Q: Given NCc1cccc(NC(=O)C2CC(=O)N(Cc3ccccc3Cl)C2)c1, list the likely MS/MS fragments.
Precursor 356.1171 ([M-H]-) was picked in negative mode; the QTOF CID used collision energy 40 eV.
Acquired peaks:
121.0778 (63)
175.0877 (100)
189.1047 (4)
202.0741 (7)
203.0821 (76)
215.0839 (4)
222.0328 (5)
356.1163 (4)
